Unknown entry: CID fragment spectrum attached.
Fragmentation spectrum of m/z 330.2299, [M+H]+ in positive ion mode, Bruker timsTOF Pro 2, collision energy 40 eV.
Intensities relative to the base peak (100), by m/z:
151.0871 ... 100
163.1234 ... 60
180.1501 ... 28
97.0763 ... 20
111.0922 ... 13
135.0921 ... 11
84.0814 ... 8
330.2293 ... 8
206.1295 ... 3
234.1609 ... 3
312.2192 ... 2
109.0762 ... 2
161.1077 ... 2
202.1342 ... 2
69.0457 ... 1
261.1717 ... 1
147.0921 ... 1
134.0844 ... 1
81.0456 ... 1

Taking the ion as [M+H]+, the neutral mass is 330.2299 - 1.0073 = 329.2226 Da.
My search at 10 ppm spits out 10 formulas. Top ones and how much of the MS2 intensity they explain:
C15H28FN5O2 -0.2 ppm, 94%
C16H32N3O2P -1.8 ppm, 94%
C18H27N5O +3.2 ppm, 99%
C15H31N5OS -7.0 ppm, 94%
Given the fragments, C18H27N5O is the most plausible formula (+3.2 ppm; RDBE 8).
Assigned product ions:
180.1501 C10H18N3+, loss of C8H10N2O
163.1234 C10H15N2+, loss of C8H13N3O
151.0871 C8H11N2O+, loss of C10H17N3
135.0921 C8H11N2+, loss of C10H17N3O
111.0922 C6H11N2+, loss of C12H17N3O
97.0763 C5H9N2+, loss of C13H19N3O
84.0814 C5H10N+, loss of C13H18N4O; tetrahydropyridinium (piperidine type)
Assign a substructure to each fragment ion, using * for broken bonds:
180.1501 *N1CCCCC1c1nccn1CC
163.1234 *CCCCC(*)c1nccn1CC
151.0871 *C(=O)c1cc(C(C)(C)C)n[nH]1
135.0921 *CCC(*)c1nccn1CC
Confirmed: CCn1ccnc1C1CCCCN1C(=O)c1cc(C(C)(C)C)n[nH]1 (C18H27N5O).
